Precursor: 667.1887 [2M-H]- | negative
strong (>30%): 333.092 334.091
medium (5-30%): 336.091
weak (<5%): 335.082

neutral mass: 334.0987
formula: C16H18N2O4S
instrument: Bruker timsTOF Pro 2
collision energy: 20 eV
ccs: 246.5
